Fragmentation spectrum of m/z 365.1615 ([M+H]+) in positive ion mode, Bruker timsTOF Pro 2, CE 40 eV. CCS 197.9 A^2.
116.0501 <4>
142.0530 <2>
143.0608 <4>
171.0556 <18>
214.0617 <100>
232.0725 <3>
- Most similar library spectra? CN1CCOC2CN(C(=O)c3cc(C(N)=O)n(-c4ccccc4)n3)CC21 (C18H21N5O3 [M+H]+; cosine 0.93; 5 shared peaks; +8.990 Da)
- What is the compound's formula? C20H20N4O3
- Fragment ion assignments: 214.0617 C11H8N3O2+; 171.0556 C10H7N2O+; 143.0608 C9H7N2+; 116.0501 C8H6N+
- Translate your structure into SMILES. CCOc1ccc(NC(=O)c2cc(C(N)=O)n(-c3ccccc3)n2)c(C)c1
